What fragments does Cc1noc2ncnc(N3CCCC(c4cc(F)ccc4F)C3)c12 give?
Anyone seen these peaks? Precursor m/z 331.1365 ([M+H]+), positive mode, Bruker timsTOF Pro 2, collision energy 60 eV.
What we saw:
(82.0292, 18%) (93.0450, 10%) (101.0201, 6%) (107.0254, 20%) (109.0400, 9%) (127.0356, 100%) [C7H5F2+]
(133.0450, 19%) [C9H6F+] (136.0507, 6%) [C6H6N3O+] (139.0354, 5%) [C8H5F2+] (141.0510, 5%) [C8H7F2+] (145.0462, 7%) (146.0494, 5%)
(151.0357, 16%) [C9H5F2+] (153.0485, 20%) (162.0665, 5%) [C8H8N3O+] (163.0620, 8%) [C7H7N4O+] (164.0459, 15%) (168.0623, 5%) [C9H8F2N+]
(177.0516, 5%) [C11H7F2+] (192.0623, 7%)
CCS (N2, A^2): 172.1
